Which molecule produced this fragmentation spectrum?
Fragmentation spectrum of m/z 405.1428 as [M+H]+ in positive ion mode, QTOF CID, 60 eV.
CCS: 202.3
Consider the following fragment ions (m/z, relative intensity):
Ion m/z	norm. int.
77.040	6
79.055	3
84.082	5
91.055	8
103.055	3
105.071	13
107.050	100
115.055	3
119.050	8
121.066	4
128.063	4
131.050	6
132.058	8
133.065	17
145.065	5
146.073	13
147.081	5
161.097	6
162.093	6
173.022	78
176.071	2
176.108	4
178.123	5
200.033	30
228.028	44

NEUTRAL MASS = 404.1348
PRECURSOR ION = C21H20F3N2O3+
FRAGMENTS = 228.028 C10H5F3NO2+; 200.033 C9H5F3NO+; 147.081 C10H11O+; 133.065 C9H9O+; 131.050 C9H7O+
DIAGNOSTIC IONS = 84.082 = tetrahydropyridinium (piperidine type)
FORMULA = C21H19F3N2O3
RDBE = 12
GROUPS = amide, phenol, benzene ring, indole, piperidine, trifluoromethyl
SMILES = O=C(c1cc2ccc(OC(F)(F)F)cc2[nH]1)N1CCC(c2ccc(O)cc2)CC1
